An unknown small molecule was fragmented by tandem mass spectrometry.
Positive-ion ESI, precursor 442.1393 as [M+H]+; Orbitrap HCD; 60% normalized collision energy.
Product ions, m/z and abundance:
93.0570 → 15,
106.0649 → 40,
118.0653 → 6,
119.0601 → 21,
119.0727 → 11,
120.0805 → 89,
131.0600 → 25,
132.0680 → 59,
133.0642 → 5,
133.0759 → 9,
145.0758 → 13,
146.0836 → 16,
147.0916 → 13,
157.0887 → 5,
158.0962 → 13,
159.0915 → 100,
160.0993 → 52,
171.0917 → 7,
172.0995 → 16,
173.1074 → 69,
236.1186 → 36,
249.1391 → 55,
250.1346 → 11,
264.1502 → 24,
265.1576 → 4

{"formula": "C23H21F2N3O2S", "smiles": "CCn1c(CCc2ccccc2NS(=O)(=O)c2cc(F)ccc2F)nc2ccccc21", "name": "N-{2-[2-(1-ETHYL-1H-1,3-BENZODIAZOL-2-YL)ETHYL]PHENYL}-2,5-DIFLUOROBENZENE-1-SULFONAMIDE"}
